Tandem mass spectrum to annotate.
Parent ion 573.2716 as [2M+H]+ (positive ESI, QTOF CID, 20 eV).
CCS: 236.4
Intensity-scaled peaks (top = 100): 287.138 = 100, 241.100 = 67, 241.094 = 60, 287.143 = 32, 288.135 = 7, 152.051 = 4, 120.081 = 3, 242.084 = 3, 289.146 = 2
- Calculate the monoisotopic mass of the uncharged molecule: 286.1317
- Ion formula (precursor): C32H37N4O6+
- Fragment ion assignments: 287.138 C16H19N2O3+, 120.081 C8H10N+
- What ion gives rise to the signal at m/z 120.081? C8H10N+
- what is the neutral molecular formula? C16H18N2O3
- Equivalents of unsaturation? 9
- Can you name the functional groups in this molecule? amide, benzene ring, pyridine
- Assigned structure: CCOCc1ccc(CNC(=O)c2ccc(O)nc2)cc1
